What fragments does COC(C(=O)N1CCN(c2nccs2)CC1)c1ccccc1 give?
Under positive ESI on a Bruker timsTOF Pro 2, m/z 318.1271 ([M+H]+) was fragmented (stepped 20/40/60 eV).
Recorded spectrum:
| m/z | rel. int. | ion |
|---|---|---|
| 258.106 | 100 | C14H16N3S+ |
| 286.101 | 88 | C15H16N3OS+ |
| 153.049 | 59 | C7H9N2S+ |
| 154.045 | 35 | C6H8N3S+ |
| 127.033 | 35 | C5H7N2S+ |
| 168.060 | 30 | C7H10N3S+ |
| 91.054 | 29 | C7H7+ |
| 121.065 | 29 | C8H9O+ |
| 105.070 | 19 | C8H9+ |
| 132.081 | 17 | C9H10N+ |
| 318.127 | 13 | C16H20N3O2S+ |
| 77.039 | 12 | C6H5+ |
